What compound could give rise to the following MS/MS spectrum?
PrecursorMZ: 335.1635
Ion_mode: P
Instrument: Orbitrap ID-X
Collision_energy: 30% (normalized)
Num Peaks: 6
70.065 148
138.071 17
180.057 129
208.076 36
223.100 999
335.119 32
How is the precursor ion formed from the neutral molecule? [M+H]+. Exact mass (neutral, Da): 334.1560. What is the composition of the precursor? C17H24ClN4O+. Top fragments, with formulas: 223.100 C12H16ClN2+, 180.057 C10H11ClN+, 70.065 C4H8N+. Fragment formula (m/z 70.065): C4H8N+. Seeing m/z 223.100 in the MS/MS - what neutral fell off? C5H8N2O. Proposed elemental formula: C17H23ClN4O. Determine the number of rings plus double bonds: 8. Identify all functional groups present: tertiary amine; aniline nitrogen; benzene ring; piperazine; aryl chloride. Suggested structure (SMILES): Cc1ccc(Cl)cc1N1CCN(Cc2nc(C(C)C)no2)CC1.
